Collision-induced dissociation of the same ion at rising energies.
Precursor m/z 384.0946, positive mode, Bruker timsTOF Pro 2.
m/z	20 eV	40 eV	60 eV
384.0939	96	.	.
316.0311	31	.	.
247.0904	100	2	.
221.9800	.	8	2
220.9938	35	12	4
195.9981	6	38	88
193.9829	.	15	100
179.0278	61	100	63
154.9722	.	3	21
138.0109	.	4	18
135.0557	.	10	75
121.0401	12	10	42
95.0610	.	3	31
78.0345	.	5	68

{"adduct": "[M+H]+", "fragments": "316.0311 C15H11ClN3OS+; 220.9938 C10H6ClN2S+; 195.9981 C9H7ClNS+; 193.9829 C9H5ClNS+; 135.0557 C7H7N2O+; 121.0401 C6H5N2O+; 95.0610 C5H7N2+; 78.0345 C5H4N+", "formula": "C20H18ClN3OS", "smiles": "c1ccc(Cl)c(-c2ncc(C(=O)N(c3ccccn3)C3CCCC3)s2)c1"}
